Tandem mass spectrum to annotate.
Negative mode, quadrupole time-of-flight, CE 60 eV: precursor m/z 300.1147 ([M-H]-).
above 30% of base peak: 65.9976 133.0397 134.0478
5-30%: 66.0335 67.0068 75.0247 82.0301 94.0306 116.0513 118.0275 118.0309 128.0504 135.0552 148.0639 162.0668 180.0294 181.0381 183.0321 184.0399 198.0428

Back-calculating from [M-H]-, 300.1147 + 1.0073 yields a neutral mass of 301.1220 Da.
My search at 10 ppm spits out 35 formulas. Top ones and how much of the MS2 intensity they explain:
C11H17ClFN7 +0.6 ppm, 92%
C16H16FN3O2 -2.3 ppm, 96%
C13H20ClN3O3 +8.8 ppm, 89%
C12H20N3O4P +9.4 ppm, 93%
Coverage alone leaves C16H16FN3O2 and C12H20N3O4P tied. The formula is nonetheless C16H16FN3O2 (-2.3 ppm, RDBE 10).
Assign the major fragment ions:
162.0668 C8H8N3O-, loss of C8H7FO
135.0552 C7H7N2O-, loss of C9H8FNO
134.0478 C7H6N2O-, loss of C9H9FNO
133.0397 C7H5N2O-, loss of C9H10FNO
128.0504 C9H6N-, loss of C7H9FN2O2
118.0275 C7H4NO-, loss of C9H11FN2O
Here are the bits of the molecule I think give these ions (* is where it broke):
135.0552 *c1cc(=O)[nH]c(C2CC2)n1
134.0478 *c1cc(=O)[nH]c(C2CC2)n1
133.0397 *c1cc(=O)[nH]c(C2CC2)n1
Identification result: 2-cyclopropyl-N-[(2-fluorophenyl)methyl]-N-methyl-6-oxo-1,6-dihydropyrimidine-4-carboxamide (C16H16FN3O2) with SMILES CN(Cc1ccccc1F)C(=O)c1cc(=O)[nH]c(C2CC2)n1.
